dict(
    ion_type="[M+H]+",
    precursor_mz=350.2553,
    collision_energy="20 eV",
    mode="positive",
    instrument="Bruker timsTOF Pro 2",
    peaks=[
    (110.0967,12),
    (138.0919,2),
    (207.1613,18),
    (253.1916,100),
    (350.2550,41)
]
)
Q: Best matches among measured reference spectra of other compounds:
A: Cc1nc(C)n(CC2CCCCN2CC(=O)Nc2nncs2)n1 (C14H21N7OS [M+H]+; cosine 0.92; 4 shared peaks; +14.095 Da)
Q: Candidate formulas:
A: C18H31N5O2 (+0.7 ppm), C18H39NOS2 (+2.1 ppm), C15H32FN5O3 (-2.6 ppm), C16H36N3O3P (-4.0 ppm), C13H29F2N9 (-9.7 ppm); 11 CHNOPSFCl formulas within 10 ppm
Q: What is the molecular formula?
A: C18H31N5O2
Q: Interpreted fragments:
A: 253.1916 C14H25N2O2+; 207.1613 C11H19N4+; 110.0967 C7H12N+
Q: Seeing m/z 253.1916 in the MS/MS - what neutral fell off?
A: C4H7N3
Q: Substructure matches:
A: amide, tertiary amine, morpholine, pyrrolidine
Q: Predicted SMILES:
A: n1c(C)nc(C)n1CC1CCCN1C(C)C(=O)N1CC(C)OC(C)C1
